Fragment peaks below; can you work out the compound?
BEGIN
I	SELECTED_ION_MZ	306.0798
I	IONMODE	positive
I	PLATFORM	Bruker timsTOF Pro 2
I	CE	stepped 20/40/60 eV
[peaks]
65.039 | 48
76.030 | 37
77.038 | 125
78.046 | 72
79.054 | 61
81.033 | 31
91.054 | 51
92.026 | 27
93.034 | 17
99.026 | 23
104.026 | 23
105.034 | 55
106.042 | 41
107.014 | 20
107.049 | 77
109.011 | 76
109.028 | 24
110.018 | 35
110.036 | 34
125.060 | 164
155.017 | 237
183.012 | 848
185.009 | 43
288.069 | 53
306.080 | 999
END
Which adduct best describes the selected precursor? [M+H]+. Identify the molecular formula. C15H15NO4S. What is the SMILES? COc1cccc(NC(=O)c2cccc(S(C)(=O)=O)c2)c1.
